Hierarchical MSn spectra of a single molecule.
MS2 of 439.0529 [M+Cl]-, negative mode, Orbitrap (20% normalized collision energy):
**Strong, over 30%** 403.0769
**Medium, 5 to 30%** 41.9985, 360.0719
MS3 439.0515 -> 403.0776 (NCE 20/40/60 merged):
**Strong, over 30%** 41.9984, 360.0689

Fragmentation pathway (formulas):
C14H20ClN4O6S2- -(ClH)-> C14H19N4O6S2-
{"formula": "C14H20N4O6S2", "smiles": "COC(=O)c1csc(S(=O)(=O)N2CCN(C(C)C(=O)NC(N)=O)CC2)c1"}
